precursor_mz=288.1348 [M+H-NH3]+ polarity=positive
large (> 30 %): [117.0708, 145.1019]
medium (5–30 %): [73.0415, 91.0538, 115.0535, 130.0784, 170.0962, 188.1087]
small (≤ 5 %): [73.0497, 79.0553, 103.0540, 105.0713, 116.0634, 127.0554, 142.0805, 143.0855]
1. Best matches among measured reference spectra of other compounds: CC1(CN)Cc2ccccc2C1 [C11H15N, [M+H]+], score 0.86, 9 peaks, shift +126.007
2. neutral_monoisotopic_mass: 304.1535
3. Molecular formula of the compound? C15H20N4O3
4. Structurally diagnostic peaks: 91.0538 = benzyl/tropylium
5. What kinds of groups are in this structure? amide; urea; benzene ring
6. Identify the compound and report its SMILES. c12ccccc1CCCC2CNC(=O)NC(C(N)=O)C(N)=O
7. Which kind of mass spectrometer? Bruker timsTOF Pro 2
8. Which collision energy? 40 eV
9. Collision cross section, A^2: 165.9
